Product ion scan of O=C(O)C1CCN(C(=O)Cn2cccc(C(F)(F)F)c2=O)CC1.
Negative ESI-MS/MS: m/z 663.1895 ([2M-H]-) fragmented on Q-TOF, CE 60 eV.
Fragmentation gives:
strong (>30%): 331.0907 [C14H14F3N2O4-] 128.0713 [C6H10NO2-]
medium (5-30%): 176.0328 [C7H5F3NO-] 156.0265 [C7H4F2NO-] 247.0887 [C13H12FN2O2-]
weak (<5%): 227.0827 [C13H11N2O2-] 311.0851 [C14H13F2N2O4-]
CCS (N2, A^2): 237.5
